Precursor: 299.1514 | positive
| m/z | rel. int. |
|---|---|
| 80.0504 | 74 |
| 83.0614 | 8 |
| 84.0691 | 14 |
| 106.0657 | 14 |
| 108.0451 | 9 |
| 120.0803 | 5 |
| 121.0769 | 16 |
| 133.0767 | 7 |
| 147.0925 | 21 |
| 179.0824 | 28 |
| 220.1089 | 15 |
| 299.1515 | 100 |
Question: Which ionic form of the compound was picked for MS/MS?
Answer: [M+H]+
Question: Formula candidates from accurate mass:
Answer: C10H24Cl2N6 (+0.6 ppm), C16H18N4O2 (+3.8 ppm), C11H24FN2O4P (-5.5 ppm); 29 CHNOPSFCl formulas within 10 ppm
Question: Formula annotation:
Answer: C16H18N4O2
Question: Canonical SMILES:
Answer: O=C(c1cc(C2CC2)no1)N1CCNC(c2ccncc2)C1
Question: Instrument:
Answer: Bruker timsTOF Pro 2
Question: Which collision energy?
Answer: stepped 20/40/60 eV
Question: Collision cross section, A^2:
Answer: 175.8
